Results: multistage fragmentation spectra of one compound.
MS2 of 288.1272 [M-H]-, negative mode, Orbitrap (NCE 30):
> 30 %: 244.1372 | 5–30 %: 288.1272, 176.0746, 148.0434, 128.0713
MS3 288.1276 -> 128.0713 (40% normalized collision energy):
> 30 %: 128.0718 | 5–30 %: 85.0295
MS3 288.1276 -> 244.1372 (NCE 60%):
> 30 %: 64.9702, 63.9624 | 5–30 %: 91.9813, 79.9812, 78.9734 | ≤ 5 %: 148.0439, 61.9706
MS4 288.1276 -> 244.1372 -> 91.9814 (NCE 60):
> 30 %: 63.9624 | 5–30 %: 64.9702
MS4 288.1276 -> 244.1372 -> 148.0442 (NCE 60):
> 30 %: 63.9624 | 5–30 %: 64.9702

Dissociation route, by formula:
C13H22NO4S- -(C7H12O2S)-> C6H10NO2-
C13H22NO4S- -(CO2)-> C12H22NO2S- -(C11H20)-> CH2NO2S-
C13H22NO4S- -(CO2)-> C12H22NO2S- -(C7H12)-> C5H10NO2S-
formula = C13H23NO4S
smiles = CC1CN(S(=O)(=O)CC2CCCCC2)CC1C(=O)O
name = rac-(3R,4R)-1-cyclohexylmethanesulfonyl-4-methylpyrrolidine-3-carboxylic acid
